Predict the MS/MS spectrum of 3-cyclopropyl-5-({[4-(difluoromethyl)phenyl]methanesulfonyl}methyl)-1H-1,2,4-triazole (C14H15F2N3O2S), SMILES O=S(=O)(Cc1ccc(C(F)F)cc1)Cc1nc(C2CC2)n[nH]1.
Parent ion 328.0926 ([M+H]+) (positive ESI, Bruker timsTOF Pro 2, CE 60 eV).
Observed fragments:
68.049:8 75.023:2[C6H3+] 81.045:2 82.052:2 91.054:100[C7H7+] 94.066:4 95.048:7 101.039:14[C8H5+] 108.056:2[C5H6N3+] 121.045:7 122.071:4[C6H8N3+] 123.079:56 141.051:44[C8H7F2+]
CCS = 163.7
